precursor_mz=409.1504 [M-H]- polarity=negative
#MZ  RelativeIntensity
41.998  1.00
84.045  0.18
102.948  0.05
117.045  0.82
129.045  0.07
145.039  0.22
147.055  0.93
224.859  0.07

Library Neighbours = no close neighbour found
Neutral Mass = 410.1590
Candidate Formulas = C24H27ClN2S (-1.6 ppm), C13H26N6O7S (-1.7 ppm), C21H22N4O5 (-3.3 ppm); 78 CHNOPSFCl formulas within 5 ppm
Formula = C21H22N4O5
Class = Amino acids, peptides, and analogues
Smiles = O=C(CCCNC(=O)N1CC(=O)Nc2ccccc21)NCc1ccc2c(c1)OCO2
Instrument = Orbitrap ID-X
Collision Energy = NCE 60%
